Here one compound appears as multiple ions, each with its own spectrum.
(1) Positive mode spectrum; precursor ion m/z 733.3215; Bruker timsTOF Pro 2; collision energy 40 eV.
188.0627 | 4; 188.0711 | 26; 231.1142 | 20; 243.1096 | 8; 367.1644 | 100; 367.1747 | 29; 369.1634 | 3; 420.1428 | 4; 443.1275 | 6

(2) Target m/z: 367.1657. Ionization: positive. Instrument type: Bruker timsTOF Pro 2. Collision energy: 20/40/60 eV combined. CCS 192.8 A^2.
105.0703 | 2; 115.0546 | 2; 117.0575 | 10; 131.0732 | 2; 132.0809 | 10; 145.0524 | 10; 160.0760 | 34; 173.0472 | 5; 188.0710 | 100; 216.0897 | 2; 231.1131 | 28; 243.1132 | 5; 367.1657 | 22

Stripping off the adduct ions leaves 366.1571 from 733.3215 as [2M+H]+; 366.1584 from 367.1657 as [M+H]+.
1. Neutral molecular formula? C21H22N2O4
2. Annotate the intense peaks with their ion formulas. from the [M+H]+ precursor, 231.1131 C13H15N2O2+, 188.0710 C11H10NO2+, 160.0760 C10H10NO+, 145.0524 C9H7NO+, 117.0575 C8H7N+
3. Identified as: 6-(8-methoxy-2,3,4,5-tetrahydro-1,4-benzoxazepine-4-carbonyl)-3,3-dimethyl-2,3-dihydro-1H-indol-2-one
4. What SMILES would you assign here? COc1ccc2c(c1)OCCN(C(=O)c1ccc3c(c1)NC(=O)C3(C)C)C2
